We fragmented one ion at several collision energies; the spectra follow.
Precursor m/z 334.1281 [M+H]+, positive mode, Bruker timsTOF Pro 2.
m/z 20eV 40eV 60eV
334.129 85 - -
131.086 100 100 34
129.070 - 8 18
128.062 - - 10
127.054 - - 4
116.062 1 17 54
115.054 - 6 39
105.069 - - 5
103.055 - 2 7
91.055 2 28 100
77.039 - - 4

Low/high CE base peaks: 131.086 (C10H11+) / 91.055 (C7H7+).
Q: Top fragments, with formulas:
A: 131.086 C10H11+; 129.070 C10H9+; 115.054 C9H7+; 91.055 C7H7+
Q: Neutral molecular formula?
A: C16H14F3N5
Q: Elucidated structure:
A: FC(F)(F)c1nc(NCc2ccc(C3CC3)cc2)c2nc[nH]c2n1
Q: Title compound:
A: N-[(4-cyclopropylphenyl)methyl]-2-(trifluoromethyl)-9H-purin-6-amine
